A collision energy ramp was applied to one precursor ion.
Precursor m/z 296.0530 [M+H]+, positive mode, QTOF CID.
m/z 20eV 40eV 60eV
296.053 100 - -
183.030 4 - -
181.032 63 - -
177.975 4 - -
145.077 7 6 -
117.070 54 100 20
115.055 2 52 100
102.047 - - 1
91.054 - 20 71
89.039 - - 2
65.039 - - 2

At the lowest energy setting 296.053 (C12H14N3O2S2+) is the base peak; at the highest, 115.055 (C9H7+) is.
{"fragments": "181.032 C9H9O2S+, 117.070 C9H9+, 115.055 C9H7+, 91.054 C7H7+", "formula": "C12H13N3O2S2", "smiles": "n1nc(C)sc1NS(=O)(=O)c1ccc2c(c1)CCC2"}
